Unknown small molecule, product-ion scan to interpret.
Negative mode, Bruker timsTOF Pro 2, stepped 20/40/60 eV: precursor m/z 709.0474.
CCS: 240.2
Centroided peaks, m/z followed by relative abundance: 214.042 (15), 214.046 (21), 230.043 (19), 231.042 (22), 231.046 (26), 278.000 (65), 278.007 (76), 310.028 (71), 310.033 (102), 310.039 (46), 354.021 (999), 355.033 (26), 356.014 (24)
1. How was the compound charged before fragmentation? [2M-H]-
2. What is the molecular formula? C15H14ClNO5S
3. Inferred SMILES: c1ccc(NS(=O)(=O)c2cc(Cl)c(C)cc2OC)c(C(=O)O)c1
